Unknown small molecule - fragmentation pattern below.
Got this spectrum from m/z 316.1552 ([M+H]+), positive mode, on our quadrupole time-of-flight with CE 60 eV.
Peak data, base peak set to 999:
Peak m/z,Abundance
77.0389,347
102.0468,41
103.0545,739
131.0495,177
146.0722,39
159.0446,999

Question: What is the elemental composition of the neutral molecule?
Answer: C18H21NO4
Question: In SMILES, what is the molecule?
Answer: Cc1oc2ccccc2c1C(=O)NC1CC(O)C12CCOCC2
